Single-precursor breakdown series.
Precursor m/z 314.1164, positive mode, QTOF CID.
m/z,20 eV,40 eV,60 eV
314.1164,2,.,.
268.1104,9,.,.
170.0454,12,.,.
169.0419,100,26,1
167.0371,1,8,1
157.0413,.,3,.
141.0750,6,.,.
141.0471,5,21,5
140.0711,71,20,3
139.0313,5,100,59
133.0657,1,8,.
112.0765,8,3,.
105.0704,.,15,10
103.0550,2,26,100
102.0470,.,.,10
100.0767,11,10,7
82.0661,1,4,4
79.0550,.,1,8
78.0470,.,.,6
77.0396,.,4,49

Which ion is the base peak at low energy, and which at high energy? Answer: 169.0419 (C9H10ClO+) and 103.0550 (C8H7+), respectively.
Give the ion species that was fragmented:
[M+H]+
Composition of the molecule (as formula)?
C15H20ClNO4
Molecular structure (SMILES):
Cc1cc(OCC(=O)NC(C)CCC(=O)O)cc(C)c1Cl
